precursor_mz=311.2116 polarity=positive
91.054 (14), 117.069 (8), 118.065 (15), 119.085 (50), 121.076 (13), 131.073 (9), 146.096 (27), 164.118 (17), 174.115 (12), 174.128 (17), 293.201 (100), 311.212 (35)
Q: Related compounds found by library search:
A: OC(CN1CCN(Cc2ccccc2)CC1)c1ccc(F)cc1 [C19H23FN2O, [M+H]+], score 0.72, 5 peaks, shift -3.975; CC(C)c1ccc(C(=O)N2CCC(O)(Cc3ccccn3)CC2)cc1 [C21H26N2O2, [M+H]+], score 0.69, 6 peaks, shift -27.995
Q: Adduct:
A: [M+H]+
Q: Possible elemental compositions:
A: C20H26N2O (-0.6 ppm), C15H26F4N2 (+3.6 ppm), C17H27FN2O2 (-4.3 ppm), C13H23FN8 (+4.4 ppm); 7 CHNOPSFCl formulas within 5 ppm
Q: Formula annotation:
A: C20H26N2O
Q: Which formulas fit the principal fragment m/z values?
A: 293.201 C20H25N2+; 174.128 C12H16N+; 174.115 C11H14N2+; 146.096 C10H12N+; 131.073 C9H9N+; 119.085 C9H11+; 118.065 C8H8N+; 91.054 C7H7+
Q: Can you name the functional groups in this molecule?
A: alcohol; tertiary amine; aniline nitrogen; benzene ring; piperazine
Q: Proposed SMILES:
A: Cc1ccc(C(O)CN2CCN(c3ccccc3C)CC2)cc1
Q: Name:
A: 1-(4-METHYLPHENYL)-2-[4-(2-METHYLPHENYL)PIPERAZIN-1-YL]ETHAN-1-OL
Q: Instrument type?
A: Orbitrap ID-X
Q: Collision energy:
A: NCE 20/30/60 merged
